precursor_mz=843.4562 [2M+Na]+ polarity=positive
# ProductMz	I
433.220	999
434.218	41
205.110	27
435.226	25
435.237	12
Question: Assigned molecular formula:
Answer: C23H30N4O3
Question: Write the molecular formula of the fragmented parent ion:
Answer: C46H60N8NaO6+
Question: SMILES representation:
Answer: COCc1nc2n(n1)CC(NC(=O)C1CC13CCOc1ccc(C(C)C)cc13)CC2
Question: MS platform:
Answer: Bruker timsTOF Pro 2
Question: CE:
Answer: 20/40/60 eV combined
Question: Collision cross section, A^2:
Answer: 282.8
